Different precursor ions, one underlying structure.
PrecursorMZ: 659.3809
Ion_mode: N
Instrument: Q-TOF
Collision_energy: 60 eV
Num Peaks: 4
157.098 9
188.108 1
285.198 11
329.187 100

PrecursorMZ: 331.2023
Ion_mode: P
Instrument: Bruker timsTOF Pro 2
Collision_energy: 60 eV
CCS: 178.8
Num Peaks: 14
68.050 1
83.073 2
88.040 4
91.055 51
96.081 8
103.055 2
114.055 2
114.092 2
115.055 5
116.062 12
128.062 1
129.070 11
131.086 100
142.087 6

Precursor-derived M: 330.1941 from 659.3809 as [2M-H]-, 330.1950 from 331.2023 as [M+H]+.
{"formula": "C19H26N2O3", "fragments": "from the [M+H]+ precursor, 131.086 C10H11+, 129.070 C10H9+, 116.062 C9H8+, 96.081 C6H10N+, 91.055 C7H7+", "name": "2-{4-[2-(1,2,3,4-tetrahydronaphthalen-1-yl)acetamido]piperidin-1-yl}acetic acid", "smiles": "O=C(O)CN1CCC(NC(=O)CC2CCCc3ccccc32)CC1"}
